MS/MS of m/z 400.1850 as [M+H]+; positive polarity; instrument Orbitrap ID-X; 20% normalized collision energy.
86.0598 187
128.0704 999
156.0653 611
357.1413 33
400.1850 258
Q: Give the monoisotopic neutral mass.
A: 399.1770
Q: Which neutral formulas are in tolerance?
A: C11H26ClF4N7O2 (+1.2 ppm), C10H26F4N7O3P (+1.6 ppm), C19H24F3N3O3 (+1.9 ppm), C24H27ClFNO (+3.0 ppm); 49 CHNOPSFCl formulas within 5 ppm
Q: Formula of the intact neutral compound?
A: C19H24F3N3O3
Q: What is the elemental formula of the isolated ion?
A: C19H25F3N3O3+
Q: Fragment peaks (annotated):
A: 357.1413 C17H20F3N2O3+; 156.0653 C7H10NO3+; 128.0704 C6H10NO2+; 86.0598 C4H8NO+
Q: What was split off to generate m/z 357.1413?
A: C2H5N
Q: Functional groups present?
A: amide, alcohol, tertiary amine, benzene ring, pyrrolidine, trifluoromethyl
Q: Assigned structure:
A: CC(=O)N1CC(O)CC1C(=O)NC1CN(CC(F)(F)F)CC1c1ccccc1
